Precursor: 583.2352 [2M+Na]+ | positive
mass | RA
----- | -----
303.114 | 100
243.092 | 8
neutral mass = 280.1223
formula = C14H17FN2O3
fragments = 243.092 C14H12FN2O+
groups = amide, alcohol, benzene ring, pyrrolidine, aryl fluoride
smiles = CC(=O)Nc1ccc(C(=O)N2CCCC2CO)cc1F
instrument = Bruker timsTOF Pro 2
collision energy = 60 eV
ccs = 227.9
